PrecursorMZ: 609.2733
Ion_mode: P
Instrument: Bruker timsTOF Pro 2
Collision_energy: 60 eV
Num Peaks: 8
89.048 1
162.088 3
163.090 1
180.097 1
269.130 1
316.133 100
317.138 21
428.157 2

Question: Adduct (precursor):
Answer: [2M+Na]+
Question: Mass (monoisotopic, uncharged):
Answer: 293.1427
Question: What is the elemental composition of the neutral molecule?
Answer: C16H20FNO3
Question: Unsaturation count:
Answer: 7
Question: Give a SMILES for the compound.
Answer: O=C(O)CCC1CCCCN1C(=O)Cc1ccc(F)cc1
